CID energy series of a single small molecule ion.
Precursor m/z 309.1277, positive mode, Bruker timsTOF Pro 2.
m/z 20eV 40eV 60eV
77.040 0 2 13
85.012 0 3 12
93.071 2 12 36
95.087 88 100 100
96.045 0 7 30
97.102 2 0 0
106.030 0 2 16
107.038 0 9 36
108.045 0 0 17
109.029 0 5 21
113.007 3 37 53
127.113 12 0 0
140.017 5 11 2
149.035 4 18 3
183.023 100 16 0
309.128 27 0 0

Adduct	[M+H]+
Formula	C15H20N2O3S
Smiles	COCC1(CSc2nnc(-c3ccoc3C)o2)CCCC1
